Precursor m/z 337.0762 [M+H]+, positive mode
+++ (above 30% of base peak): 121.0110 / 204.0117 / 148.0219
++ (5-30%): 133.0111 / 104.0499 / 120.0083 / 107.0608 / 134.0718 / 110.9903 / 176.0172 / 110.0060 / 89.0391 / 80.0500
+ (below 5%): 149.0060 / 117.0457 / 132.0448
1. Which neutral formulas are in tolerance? C13H15ClF2N2O4 (+0.2 ppm), C10H12N10S2 (+0.4 ppm), C17H12N4O2S (+2.5 ppm), C13H17FO7S (+3.0 ppm); 109 CHNOPSFCl formulas within 10 ppm
2. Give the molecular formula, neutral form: C17H12N4O2S
3. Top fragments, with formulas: 204.0117 C10H6NO2S+; 176.0172 C9H6NOS+; 148.0219 C8H6NS+; 134.0718 C7H8N3+; 120.0083 C6H2NO2+
4. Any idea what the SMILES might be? O=C(Nc1ccc2[nH]ncc2c1)c1ccc(-c2cccs2)[nH]c1=O
5. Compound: N-(1H-indazol-5-yl)-2-oxo-6-(thiophen-2-yl)-1,2-dihydropyridine-3-carboxamide
6. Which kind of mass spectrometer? Bruker timsTOF Pro 2
7. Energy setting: 60 eV
8. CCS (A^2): 189.2
